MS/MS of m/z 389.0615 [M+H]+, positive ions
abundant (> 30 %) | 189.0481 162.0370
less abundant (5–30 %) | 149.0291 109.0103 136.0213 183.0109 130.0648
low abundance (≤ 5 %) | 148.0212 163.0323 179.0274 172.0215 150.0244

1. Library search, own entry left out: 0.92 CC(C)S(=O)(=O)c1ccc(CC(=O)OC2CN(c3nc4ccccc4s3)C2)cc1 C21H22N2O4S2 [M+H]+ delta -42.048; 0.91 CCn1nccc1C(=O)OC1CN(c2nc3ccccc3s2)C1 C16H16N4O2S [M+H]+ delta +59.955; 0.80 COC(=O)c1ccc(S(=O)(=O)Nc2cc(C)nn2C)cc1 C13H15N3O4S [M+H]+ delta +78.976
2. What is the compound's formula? C18H16N2O4S2
3. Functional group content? ester, sulfone, benzene ring, thiazole
4. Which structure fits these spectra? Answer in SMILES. c1ccc(S(C)(=O)=O)cc1C(=O)OC1CN(c2nc3ccccc3s2)C1
5. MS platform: Orbitrap ID-X
6. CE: NCE 60
